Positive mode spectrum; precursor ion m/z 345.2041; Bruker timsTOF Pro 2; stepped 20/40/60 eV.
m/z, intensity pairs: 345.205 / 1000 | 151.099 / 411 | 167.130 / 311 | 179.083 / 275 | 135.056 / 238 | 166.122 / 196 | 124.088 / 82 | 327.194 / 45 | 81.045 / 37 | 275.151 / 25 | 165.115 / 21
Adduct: [M+H]+
Deduce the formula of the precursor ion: C17H25N6O2+
Fragment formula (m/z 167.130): C8H15N4+
Best-fit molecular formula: C17H24N6O2
How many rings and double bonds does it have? 9
Predicted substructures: amide; aniline nitrogen; pyrazole; pyrimidine
Annotated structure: CC1Cc2c(C(=O)N(C)Cc3ccnc(N(C)C)n3)n[nH]c2C(C)O1
